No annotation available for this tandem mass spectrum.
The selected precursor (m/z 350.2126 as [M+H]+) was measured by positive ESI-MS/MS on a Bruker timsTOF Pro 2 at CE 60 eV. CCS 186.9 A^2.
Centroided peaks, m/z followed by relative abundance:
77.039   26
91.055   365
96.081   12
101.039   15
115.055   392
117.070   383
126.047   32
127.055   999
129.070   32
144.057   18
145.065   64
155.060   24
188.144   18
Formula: C23H27NO2
Smiles: O=C(C1CC1c1ccccc1)N1CCC(CO)(Cc2ccccc2)CC1
